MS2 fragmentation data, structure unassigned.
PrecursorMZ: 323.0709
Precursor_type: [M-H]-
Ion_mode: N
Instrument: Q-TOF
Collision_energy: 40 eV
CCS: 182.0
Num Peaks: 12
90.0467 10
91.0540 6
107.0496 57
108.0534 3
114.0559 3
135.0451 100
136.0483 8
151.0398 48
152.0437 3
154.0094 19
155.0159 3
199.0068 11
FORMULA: C14H16N2O5S
SMILES: CCc1noc(C)c1NS(=O)(=O)c1ccc(C(=O)O)c(C)c1
